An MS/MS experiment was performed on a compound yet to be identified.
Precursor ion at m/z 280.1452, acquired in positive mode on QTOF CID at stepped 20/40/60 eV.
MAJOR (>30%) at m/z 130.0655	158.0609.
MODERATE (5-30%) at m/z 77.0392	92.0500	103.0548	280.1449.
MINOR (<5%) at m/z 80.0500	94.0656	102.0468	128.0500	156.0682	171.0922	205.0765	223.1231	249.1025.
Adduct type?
[M+H]+
What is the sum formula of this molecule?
C17H17N3O
Canonical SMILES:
c1cc2c(C(=O)N(C)Cc3cccnc3)cccc2n1C
